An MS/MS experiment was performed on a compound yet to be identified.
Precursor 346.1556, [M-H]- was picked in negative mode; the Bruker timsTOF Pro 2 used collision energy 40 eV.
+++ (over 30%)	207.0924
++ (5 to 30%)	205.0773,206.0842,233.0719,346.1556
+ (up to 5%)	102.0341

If [M-H]- is correct, the neutral compound is 346.1556 + 1.0073 = 347.1629 Da.
Formula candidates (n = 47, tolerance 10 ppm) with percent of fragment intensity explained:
C11H19F2N9O2 -0.3 ppm, 100%
C13H25N5O4S +0.4 ppm, 100%
C21H21N3O2 -1.4 ppm, 100%
C17H17N9 +6.3 ppm, 100%
Candidates C21H21N3O2 and C17H17N9 share identical fragment coverage; final call C21H21N3O2 (-1.4 ppm, RDBE 13).
Key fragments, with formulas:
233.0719 C15H9N2O-, loss of C6H11NO
207.0924 C14H11N2-, loss of C7H9NO2
206.0842 C14H10N2-, loss of C7H10NO2
205.0773 C14H9N2-, loss of C7H11NO2
Solution: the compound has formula C21H21N3O2 and SMILES O=C(Nc1c(-c2ccccc2)[nH]c2ccccc12)NC1CC2CCC1O2.
Without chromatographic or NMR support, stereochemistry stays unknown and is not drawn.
